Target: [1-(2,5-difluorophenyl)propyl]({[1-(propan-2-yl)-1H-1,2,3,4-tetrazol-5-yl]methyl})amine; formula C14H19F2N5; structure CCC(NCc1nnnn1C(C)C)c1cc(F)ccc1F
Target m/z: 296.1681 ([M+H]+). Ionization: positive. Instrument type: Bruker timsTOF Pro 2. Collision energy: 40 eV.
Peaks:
71.036, 3
100.062, 9
127.036, 100
155.067, 5
CCS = 166.2
